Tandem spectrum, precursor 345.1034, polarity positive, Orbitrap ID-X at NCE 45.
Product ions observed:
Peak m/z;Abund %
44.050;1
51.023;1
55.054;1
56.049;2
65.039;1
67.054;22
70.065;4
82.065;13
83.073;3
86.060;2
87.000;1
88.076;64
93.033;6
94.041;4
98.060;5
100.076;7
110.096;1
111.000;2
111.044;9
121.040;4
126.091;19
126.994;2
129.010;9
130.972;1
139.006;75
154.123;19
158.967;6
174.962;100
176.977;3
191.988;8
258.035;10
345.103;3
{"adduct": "[M+H]+", "formula": "C15H21ClN2O3S", "precursor_ion": "C15H22ClN2O3S+", "fragments": "174.962 C6H4ClO2S+; 88.076 C4H10NO+; 67.054 C5H7+", "diagnostic_ions": "100.076 = methylene-morpholinium", "rdbe": "6", "smiles": "O=S(=O)(NCC1(N2CCOCC2)CCC1)c1ccccc1Cl"}
